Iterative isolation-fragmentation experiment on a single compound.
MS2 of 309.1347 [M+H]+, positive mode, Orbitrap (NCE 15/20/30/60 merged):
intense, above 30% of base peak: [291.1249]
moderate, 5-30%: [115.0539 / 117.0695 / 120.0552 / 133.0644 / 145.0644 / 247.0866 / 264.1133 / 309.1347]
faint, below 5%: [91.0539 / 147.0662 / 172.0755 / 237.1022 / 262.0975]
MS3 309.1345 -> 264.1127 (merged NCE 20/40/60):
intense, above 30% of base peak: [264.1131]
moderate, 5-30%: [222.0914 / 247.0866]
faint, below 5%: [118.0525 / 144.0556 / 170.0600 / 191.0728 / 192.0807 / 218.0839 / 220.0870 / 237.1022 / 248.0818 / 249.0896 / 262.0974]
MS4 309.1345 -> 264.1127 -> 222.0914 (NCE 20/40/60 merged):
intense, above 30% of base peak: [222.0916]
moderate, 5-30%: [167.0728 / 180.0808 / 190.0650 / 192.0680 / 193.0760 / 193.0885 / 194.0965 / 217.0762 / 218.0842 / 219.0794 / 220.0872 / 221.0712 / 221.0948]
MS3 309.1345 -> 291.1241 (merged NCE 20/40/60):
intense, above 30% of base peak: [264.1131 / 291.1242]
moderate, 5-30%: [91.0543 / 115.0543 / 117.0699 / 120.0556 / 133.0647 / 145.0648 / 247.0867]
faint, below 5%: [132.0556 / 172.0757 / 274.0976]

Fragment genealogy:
C17H17N4O2+ -(CH3NO)-> C16H14N3O+ -(CH2N2)-> C15H12NO+
C17H17N4O2+ -(H2O)-> C17H15N4O+
1. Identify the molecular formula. C17H16N4O2
2. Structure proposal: c1cnc2ncnc(NCC(O)c3ccc4c(c3)CCO4)c2c1
